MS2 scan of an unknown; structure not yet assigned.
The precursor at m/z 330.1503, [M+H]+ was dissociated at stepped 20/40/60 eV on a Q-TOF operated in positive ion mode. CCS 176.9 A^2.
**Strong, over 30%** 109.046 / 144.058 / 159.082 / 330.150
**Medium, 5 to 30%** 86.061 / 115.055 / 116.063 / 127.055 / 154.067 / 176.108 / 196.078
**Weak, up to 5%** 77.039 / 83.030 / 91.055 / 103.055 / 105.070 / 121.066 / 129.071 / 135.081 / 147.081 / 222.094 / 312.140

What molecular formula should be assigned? C19H20FNO3. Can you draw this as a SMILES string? COc1cccc(C2CC(O)CN2C(=O)Cc2cccc(F)c2)c1.
